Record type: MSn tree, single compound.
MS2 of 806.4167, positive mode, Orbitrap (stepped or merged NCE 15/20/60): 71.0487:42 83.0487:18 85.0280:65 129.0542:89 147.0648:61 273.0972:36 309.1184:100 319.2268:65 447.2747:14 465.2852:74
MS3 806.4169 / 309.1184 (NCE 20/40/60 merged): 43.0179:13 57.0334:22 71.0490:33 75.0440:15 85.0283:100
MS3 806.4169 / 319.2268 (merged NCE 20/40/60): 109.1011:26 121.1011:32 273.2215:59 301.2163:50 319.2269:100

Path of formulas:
C38H64NO17+, minus C26H43NO8 gives C12H21O9+
C38H64NO17+, minus C18H33NO14 gives C20H31O3+
Adduct	[M+NH4]+
Formula	C38H60O17
Smiles	C1C2(OC3OC(CO)C(O)C(O)C3OC3OC(C)C(O)C(O)C3O)CCC3C1(CCC1C(C)(C(=O)OC4OC(CO)C(O)C(O)C4O)CCCC31C)CC2=C
Name	Dulcoside A
Reported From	Stevia rebaudiana
